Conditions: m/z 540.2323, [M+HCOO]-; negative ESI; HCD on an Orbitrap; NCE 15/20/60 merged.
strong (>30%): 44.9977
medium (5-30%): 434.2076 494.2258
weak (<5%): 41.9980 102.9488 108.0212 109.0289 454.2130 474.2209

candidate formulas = C25H32F3N3O4 (-0.8 ppm), C31H30FN3O2 (+3.8 ppm), C23H37F4N3S2 (-4.9 ppm); 112 CHNOPSFCl formulas within 5 ppm
formula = C25H32F3N3O4
precursor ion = C26H33F3N3O6-
smiles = CC(Cc1cc2c(c(C(N)=O)c1)N(CCCO)CC2)NCCOc1ccccc1OCC(F)(F)F
name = Silodosin
